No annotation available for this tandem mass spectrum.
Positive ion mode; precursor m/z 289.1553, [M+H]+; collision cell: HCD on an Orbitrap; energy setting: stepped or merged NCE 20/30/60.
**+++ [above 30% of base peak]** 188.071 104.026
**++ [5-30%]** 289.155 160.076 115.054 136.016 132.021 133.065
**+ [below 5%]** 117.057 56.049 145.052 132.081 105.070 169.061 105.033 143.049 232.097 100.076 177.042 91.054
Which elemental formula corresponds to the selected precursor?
C16H21N2O3+
Which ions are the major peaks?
188.071 C11H10NO2+; 160.076 C10H10NO+; 132.021 C8H4O2+; 117.057 C8H7N+; 104.026 C7H4O+
Single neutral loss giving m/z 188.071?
C5H11NO
Molecular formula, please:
C16H20N2O3
Groups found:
amide; methoxy; benzene ring; pyrrolidine
Putative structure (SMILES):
COC1CCN(C(=O)c2ccc(C(=O)NC3CC3)cc2)C1
